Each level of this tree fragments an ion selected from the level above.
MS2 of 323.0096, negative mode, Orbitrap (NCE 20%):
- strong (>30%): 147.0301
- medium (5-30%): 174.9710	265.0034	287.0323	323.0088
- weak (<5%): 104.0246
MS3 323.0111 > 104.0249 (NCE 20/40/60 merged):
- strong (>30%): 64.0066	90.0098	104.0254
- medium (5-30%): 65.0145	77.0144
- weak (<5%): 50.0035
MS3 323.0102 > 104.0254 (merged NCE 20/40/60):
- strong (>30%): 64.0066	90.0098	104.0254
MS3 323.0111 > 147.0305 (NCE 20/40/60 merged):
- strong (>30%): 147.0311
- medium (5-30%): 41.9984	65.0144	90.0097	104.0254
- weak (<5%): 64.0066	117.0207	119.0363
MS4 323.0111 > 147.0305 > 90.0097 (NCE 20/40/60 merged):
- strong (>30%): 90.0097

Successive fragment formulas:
C13H9Cl2N4O2- -(C8H7Cl2NO2)-> C5H2N3-
C13H9Cl2N4O2- -(C8H7Cl2NO2)-> C5H2N3-
C13H9Cl2N4O2- -(C7H6Cl2O)-> C6H3N4O- -(C2H3NO)-> C4N3-
{"adduct": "[M-H]-", "formula": "C13H10Cl2N4O2", "smiles": "c1(Cl)cc(C)c(OCC(=O)Nc2[nH]ncc2C#N)c(Cl)c1"}
